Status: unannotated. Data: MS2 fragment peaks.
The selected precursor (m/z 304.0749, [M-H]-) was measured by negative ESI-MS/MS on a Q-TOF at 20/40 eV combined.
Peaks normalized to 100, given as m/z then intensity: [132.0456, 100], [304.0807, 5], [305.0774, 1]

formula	C16H16ClNO3
smiles	COc1cccc(Cl)c1C(=O)Nc1ccc(CCO)cc1
